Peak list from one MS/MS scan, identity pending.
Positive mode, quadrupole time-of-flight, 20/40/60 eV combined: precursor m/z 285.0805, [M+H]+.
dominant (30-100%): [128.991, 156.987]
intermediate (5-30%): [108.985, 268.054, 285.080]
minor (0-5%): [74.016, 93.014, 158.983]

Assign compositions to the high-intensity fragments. 268.054 C13H12ClFNO2+, 156.987 C7H3ClFO+, 128.991 C6H3ClF+. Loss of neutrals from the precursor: H3N (ammonia) to 268.054. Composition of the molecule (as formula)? C13H14ClFN2O2. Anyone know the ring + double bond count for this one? 7. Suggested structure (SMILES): CC1CN(C(=O)c2ccc(F)cc2Cl)CC1C(N)=O.
